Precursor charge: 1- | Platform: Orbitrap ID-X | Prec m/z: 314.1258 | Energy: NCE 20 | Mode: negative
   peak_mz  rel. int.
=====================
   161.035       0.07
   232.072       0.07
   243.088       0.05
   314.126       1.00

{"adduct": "[M-H]-", "formula": "C15H17N5O3", "precursor_ion": "C15H16N5O3-", "fragments": "243.088 C12H11N4O2-, 232.072 C11H10N3O3-, 161.035 C8H5N2O2-", "smiles": "Cn1nccc1C(=O)Nc1ccc(C(=O)NCCC(N)=O)cc1", "name": "N-{4-[(2-carbamoylethyl)carbamoyl]phenyl}-1-methyl-1H-pyrazole-5-carboxamide"}
